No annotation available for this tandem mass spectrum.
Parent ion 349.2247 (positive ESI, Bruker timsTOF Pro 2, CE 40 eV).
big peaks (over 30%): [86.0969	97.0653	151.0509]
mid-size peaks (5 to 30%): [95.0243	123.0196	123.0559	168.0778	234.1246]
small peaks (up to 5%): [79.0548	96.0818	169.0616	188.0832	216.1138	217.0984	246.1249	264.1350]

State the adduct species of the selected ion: [M+H]+. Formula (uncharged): C18H28N4O3. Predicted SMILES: CCOc1cnc(C(=O)NCC2(N3CCCCC3)CCOCC2)cn1.
